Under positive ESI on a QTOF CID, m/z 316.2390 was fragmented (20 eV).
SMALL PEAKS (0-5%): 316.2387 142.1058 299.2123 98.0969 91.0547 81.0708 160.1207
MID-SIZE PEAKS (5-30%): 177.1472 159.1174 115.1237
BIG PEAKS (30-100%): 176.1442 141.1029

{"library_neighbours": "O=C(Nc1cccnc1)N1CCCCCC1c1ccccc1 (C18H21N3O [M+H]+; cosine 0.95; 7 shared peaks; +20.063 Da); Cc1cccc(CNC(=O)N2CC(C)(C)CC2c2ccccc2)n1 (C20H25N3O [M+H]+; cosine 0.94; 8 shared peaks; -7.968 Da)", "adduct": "[M+H]+", "formula": "C19H29N3O", "fragments": "299.2123 C19H27N2O+, 176.1442 C12H18N+, 159.1174 C12H15+, 141.1029 C7H13N2O+, 115.1237 C6H15N2+", "smiles": "NC1CCCC(NC(=O)NC2CCCC(c3ccccc3)C2)C1", "name": "3-(3-aminocyclohexyl)-1-(3-phenylcyclohexyl)urea"}
